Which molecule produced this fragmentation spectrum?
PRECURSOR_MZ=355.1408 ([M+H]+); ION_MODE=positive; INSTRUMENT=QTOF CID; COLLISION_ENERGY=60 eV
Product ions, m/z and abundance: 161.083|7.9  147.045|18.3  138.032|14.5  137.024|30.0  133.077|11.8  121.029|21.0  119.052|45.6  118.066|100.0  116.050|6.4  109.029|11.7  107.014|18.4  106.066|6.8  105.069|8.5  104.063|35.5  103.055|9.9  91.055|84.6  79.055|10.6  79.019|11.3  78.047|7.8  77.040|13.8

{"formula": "C18H18N4O4", "groups": "alcohol; benzene ring", "smiles": "Cc1ccc(-c2nnn(CC(O)COc3ccc4c(c3)OCO4)n2)cc1", "name": "1-(1,3-dioxaindan-5-yloxy)-3-[5-(4-methylphenyl)-2H-1,2,3,4-tetrazol-2-yl]propan-2-ol"}
